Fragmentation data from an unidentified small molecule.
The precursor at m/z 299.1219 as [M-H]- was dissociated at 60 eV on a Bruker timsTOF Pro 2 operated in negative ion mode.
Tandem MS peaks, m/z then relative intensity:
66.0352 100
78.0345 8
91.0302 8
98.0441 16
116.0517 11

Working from [M-H]-: M = 299.1219 + 1.0073 = 300.1292 Da.
Of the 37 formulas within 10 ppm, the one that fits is C14H18F2N2O3 (+2.1 ppm, RDBE 6).
Candidate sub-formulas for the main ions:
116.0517 C5H7FNO-, loss of C9H10FNO2
66.0352 C4H4N-, loss of C10H13F2NO3
Result: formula C14H18F2N2O3, SMILES COc1cccc(CNC(=O)N2CC(F)(F)CC2CO)c1
